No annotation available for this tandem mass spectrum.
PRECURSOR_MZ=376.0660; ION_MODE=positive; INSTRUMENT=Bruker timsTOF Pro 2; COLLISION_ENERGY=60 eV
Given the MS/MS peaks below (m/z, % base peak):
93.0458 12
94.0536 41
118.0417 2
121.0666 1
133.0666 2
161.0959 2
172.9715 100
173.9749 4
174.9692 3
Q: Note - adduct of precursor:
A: [M+H]+
Q: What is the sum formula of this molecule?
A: C17H18BrN3O2
Q: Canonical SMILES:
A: COc1cccc(C2(NC(=O)Nc3ccncc3Br)CCC2)c1
